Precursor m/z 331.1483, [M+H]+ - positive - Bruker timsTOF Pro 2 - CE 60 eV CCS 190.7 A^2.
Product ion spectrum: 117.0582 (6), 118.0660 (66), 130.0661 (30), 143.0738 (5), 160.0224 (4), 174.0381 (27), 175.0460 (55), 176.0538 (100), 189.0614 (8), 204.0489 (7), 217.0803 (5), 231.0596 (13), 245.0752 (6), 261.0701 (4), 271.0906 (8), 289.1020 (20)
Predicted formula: C18H22N2O2S. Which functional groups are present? amide, pyridine, pyrrolidine, thiophene. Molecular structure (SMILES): Cc1cnccc1-c1ccc(C(=O)N2CCC(OC(C)C)C2)s1.
